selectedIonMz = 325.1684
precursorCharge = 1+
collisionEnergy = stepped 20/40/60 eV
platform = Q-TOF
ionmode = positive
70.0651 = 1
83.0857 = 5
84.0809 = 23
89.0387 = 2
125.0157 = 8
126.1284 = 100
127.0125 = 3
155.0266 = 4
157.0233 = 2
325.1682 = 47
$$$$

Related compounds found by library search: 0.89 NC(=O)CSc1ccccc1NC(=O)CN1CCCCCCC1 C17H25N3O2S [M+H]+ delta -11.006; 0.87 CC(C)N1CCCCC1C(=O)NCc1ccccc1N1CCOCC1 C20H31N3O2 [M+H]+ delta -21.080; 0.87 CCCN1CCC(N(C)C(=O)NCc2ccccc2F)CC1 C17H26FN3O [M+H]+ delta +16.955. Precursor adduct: [M+H]+. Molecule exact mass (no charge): 324.1605. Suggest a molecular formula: C17H25ClN2O2. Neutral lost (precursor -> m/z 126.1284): C9H10ClNO2. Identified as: N-[(5-chloro-2-methoxyphenyl)methyl]-2-(3,4-dimethylpiperidin-1-yl)acetamide. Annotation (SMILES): Clc1ccc(OC)c(CNC(=O)CN2CCC(C)C(C)C2)c1.
